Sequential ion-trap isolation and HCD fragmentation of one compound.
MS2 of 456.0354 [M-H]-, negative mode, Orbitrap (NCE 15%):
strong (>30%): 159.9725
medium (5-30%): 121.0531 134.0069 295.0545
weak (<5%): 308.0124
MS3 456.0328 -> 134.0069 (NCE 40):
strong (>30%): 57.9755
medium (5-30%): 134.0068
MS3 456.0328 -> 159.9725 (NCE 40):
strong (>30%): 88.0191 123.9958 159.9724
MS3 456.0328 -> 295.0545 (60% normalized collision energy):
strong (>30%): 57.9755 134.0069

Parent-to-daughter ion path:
C22H16Cl2N3O2S- -(C15H12Cl2N2O2)-> C7H4NS-
C22H16Cl2N3O2S- -(C16H12N2O2S)-> C6H4Cl2N-
C22H16Cl2N3O2S- -(C6H5Cl2N)-> C16H11N2O2S-
FORMULA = C22H17Cl2N3O2S
SMILES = Cc1cc(OCc2nc3ccccc3s2)ccc1NC(=O)Nc1ccc(Cl)c(Cl)c1
NAME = diflapolin
